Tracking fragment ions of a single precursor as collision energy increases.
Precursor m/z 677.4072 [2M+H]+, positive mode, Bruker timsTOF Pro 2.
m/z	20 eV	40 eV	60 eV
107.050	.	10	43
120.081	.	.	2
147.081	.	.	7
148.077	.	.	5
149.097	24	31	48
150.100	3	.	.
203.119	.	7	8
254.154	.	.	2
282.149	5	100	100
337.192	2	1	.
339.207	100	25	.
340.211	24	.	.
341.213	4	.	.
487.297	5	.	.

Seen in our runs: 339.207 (C21H27N2O2+) tops the low-energy scan, 282.149 (C18H20NO2+) tops the high-energy scan.
FORMULA	C21H26N2O2
SMILES	C(C)COc1ccc(CNc2cc(C(=O)NC3CC3)ccc2C)cc1
NAME	N-cyclopropyl-4-methyl-3-{[(4-propoxyphenyl)methyl]amino}benzamide
